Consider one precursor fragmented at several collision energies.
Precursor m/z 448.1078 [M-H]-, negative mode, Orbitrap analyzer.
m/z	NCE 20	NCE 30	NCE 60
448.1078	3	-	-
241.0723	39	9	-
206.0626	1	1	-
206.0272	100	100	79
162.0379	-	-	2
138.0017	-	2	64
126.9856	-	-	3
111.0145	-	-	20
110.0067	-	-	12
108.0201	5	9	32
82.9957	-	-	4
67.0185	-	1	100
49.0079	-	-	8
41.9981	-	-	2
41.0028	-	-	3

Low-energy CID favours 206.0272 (C10H8NO2S-), whereas high-energy CID favours 67.0185 (C4H3O-).
What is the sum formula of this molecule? C22H19N5O4S
Translate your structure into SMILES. Cc1cc(NC(=O)c2ccco2)sc1C(=O)NC(C(=O)Nc1cn[nH]c1)c1ccccc1
